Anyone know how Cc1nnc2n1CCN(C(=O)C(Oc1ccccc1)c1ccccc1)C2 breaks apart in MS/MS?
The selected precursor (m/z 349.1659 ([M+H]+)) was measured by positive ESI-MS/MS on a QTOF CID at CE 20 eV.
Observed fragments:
strong (>30%): 256.132 [C16H18NO2+] 349.166 [C20H21N4O2+]
medium (5-30%): 137.082 [C6H9N4+] 213.114 [C12H13N4+] 227.130 [C13H15N4+]
weak (<5%): 139.098 [C6H11N4+]
